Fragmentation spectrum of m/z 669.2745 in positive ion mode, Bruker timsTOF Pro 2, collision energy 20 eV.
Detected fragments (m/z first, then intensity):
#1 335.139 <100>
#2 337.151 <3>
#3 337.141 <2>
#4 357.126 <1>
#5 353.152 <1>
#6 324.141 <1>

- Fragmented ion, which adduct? [2M+H]+
- Elemental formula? C17H19FN2O4
